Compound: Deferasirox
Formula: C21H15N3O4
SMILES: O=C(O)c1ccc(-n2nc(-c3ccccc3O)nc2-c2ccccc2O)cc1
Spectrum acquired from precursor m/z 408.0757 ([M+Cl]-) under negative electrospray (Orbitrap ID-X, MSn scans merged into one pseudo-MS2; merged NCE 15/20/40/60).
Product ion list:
m=93.0341 h=3.2 = C6H5O-; m=118.0294 h=71.4; m=132.0324 h=2.7; m=133.0402 h=25.7; m=209.0712 h=5.5; m=252.0769 h=39.0 = C14H10N3O2-; m=310.0974 h=3.5 = C20H12N3O-; m=328.1077 h=64.7 = C20H14N3O2-; m=372.0972 h=100.0 = C21H14N3O4-
